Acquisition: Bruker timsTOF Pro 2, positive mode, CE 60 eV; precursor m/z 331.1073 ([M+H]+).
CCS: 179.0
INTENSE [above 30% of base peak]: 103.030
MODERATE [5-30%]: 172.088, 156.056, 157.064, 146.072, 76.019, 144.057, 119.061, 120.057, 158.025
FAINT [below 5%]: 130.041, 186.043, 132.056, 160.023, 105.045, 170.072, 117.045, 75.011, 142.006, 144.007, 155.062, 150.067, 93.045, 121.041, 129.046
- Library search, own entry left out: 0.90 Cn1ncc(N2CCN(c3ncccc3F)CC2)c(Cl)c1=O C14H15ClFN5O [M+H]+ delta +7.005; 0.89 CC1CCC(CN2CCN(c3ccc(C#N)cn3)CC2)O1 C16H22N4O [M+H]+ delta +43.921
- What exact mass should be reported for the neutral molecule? 330.0996
- Which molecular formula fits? C15H15ClN6O
- Annotate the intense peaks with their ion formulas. 172.088 C10H10N3+; 156.056 C9H6N3+; 146.072 C8H8N3+; 103.030 C6H3N2+; 76.019 C5H2N+
- Connectivity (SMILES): c1cc(C#N)cc(N2CCN(c3cnn(C)c(=O)c3Cl)CC2)n1
